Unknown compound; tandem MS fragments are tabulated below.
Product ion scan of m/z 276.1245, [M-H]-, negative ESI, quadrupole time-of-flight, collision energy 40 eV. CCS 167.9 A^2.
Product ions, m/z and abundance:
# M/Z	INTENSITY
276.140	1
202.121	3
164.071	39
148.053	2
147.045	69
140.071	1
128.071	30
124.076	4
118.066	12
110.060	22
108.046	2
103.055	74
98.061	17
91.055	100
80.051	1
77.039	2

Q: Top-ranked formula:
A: C15H19NO4
Q: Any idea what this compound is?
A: 2-[(oxan-4-yl)formamido]-3-phenylpropanoic acid
Q: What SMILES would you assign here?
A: O=C(NC(Cc1ccccc1)C(=O)O)C1CCOCC1
